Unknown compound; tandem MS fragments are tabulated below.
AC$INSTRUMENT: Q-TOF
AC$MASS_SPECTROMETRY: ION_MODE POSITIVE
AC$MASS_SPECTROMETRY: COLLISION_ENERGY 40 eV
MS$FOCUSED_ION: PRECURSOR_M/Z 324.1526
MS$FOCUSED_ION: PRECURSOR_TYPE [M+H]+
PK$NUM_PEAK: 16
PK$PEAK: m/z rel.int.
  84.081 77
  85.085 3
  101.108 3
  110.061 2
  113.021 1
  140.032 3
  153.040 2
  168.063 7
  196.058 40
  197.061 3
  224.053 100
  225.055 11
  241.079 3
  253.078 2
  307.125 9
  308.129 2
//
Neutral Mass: 323.1445
Formula: C16H19F2N3O2
Smiles: NC1CCCN(C(=O)C2CCN(c3cc(F)cc(F)c3)C2=O)C1
